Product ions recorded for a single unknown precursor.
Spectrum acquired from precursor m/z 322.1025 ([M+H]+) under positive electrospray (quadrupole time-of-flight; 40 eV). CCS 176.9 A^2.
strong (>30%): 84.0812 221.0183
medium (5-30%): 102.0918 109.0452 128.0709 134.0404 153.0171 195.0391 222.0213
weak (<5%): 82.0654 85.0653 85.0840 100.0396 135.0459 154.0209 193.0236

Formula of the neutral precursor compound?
C15H16FN3O2S
What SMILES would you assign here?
O=C(Nc1ncc(-c2ccccc2F)s1)N1CCC(O)CC1
